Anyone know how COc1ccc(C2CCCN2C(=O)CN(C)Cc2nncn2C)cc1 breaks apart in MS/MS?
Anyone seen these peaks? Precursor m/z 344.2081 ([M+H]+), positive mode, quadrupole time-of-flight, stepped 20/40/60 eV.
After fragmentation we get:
[77.040,3]
[91.055,11]
[96.056,20]
[99.056,8]
[107.050,2]
[121.065,100]
[129.070,3]
[139.099,80]
[146.073,6]
[161.097,22]
[163.113,15]
[167.093,36]
[190.123,10]
[261.161,87]
[344.209,23]
CCS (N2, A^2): 185.8
